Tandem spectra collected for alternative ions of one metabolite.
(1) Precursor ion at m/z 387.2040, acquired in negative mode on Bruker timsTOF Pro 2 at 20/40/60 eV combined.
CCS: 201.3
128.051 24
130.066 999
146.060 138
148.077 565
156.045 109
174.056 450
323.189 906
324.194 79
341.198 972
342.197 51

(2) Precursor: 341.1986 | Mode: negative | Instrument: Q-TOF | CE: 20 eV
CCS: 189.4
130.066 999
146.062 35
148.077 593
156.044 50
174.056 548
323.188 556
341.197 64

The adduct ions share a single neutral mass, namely 342.2058 from 387.2040 as [M+HCOO]-; 342.2059 from 341.1986 as [M-H]-.
{"formula": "C19H26N4O2", "fragments": "from the [M+HCOO]- precursor, 341.198 C19H25N4O2-, 323.189 C19H23N4O-, 174.056 C10H8NO2-, 148.077 C9H10NO-, 130.066 C9H8N-", "smiles": "CCc1c(NC(=O)NC2c3ccccc3CC2O)cnn1CC(C)C", "name": "3-[5-ethyl-1-(2-methylpropyl)-1H-pyrazol-4-yl]-1-(2-hydroxy-2,3-dihydro-1H-inden-1-yl)urea"}
